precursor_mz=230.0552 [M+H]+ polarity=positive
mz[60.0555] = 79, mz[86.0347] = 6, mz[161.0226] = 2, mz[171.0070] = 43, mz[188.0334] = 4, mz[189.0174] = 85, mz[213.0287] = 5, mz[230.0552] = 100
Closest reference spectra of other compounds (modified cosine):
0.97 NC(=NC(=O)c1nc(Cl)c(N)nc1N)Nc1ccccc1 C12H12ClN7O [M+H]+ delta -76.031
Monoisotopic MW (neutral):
229.0479
Which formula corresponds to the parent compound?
C6H8ClN7O
For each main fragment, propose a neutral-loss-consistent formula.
213.0287 C6H6ClN6O+, 171.0070 C5H4ClN4O+, 86.0347 C2H4N3O+, 60.0555 CH6N3+
Is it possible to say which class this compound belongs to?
Pyrazines
Title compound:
Amiloride
Give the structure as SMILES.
c1(N)nc(N)c(C(=O)N=C(N)N)nc1Cl
Which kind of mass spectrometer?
Orbitrap ID-X
CE:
20% (normalized)
